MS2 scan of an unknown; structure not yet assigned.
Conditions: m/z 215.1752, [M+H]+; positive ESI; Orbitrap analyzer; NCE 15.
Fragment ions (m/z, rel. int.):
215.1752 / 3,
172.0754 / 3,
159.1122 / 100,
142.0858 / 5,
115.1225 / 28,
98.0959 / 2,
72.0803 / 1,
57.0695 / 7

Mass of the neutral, [M+H]+ basis: 215.1752 - 1.0073 = 214.1679 Da
With 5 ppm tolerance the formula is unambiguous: C11H22N2O2 (-1.0 ppm, RDBE 2).
So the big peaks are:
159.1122 C7H15N2O2+, loss of butene (C4H8)
142.0858 C7H12NO2+, loss of C4H11N
115.1225 C6H15N2+, loss of C5H8O2 (Boc group as isobutene + CO2)
57.0695 C4H9+, loss of C7H14N2O2; butyl cation
These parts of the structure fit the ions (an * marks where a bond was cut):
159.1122 *OC(=O)N1CCNC(C)(C)C1
115.1225 *N1CCNC(C)(C)C1
57.0695 *C(C)(C)C
Structure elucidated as CC1(C)CN(C(=O)OC(C)(C)C)CCN1; its formula is C11H22N2O2.
